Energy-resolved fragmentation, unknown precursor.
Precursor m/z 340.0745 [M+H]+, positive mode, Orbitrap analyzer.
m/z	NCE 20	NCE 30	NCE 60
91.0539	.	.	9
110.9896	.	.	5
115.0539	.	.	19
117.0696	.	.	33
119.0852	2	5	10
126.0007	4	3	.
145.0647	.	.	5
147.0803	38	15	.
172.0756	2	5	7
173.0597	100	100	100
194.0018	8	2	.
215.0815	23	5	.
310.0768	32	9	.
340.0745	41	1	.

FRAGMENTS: 173.0597 C11H9O2+, 147.0803 C10H11O+, 117.0696 C9H9+, 115.0539 C9H7+
FORMULA: C17H13N3O3S
SMILES: s1cccc1-c1nonc1NC(=O)c1oc2cc(C)ccc2c1C
NAME: 3,6-dimethyl-N-[4-(2-thienyl)-1,2,5-oxadiazol-3-yl]-1-benzofuran-2-carboxamide
